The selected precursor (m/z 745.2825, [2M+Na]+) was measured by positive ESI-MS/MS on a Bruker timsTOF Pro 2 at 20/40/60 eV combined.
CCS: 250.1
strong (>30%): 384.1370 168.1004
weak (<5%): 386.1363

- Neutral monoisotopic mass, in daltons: 361.1460
- Elemental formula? C18H23N3O3S
- Name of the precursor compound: N-(5-benzyl-1,3-thiazol-2-yl)-3-(2-hydroxyethoxy)piperidine-1-carboxamide
- Resolved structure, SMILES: O=C(Nc1ncc(Cc2ccccc2)s1)N1CCCC(OCCO)C1
